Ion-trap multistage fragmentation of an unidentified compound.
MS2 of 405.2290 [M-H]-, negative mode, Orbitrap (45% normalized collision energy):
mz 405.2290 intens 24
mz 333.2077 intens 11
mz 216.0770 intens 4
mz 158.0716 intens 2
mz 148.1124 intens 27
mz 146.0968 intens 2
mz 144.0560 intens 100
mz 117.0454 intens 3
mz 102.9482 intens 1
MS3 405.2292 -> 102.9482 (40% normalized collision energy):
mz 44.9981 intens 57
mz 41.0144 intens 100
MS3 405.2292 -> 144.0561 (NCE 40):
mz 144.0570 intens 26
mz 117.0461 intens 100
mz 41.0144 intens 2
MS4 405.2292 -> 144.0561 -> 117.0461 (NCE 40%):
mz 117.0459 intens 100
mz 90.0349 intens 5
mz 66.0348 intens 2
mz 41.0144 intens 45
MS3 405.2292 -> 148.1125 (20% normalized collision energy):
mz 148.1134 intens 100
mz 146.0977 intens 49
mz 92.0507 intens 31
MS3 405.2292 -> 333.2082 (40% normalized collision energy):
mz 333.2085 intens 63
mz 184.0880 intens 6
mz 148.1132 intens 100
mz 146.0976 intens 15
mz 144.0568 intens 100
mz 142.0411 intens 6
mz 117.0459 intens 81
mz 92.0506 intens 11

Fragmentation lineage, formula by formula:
C24H29N4O2- -(C16H23NO2)-> C8H6N3- -(CHN)-> C7H5N2-
C24H29N4O2- -(C14H15N3O2)-> C10H14N-
C24H29N4O2- -(C3H4O2)-> C21H25N4-
formula: C24H30N4O2
smiles: n1c(C(=O)OCC)nc2ccccc2c1NCCCN(CCCC)c1ccccc1
